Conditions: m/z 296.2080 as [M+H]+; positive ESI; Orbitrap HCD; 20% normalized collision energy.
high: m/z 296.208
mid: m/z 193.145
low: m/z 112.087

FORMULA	C14H25N5O2
SMILES	CCn1ccnc1N1CCN(CC(=O)NCCOC)CC1
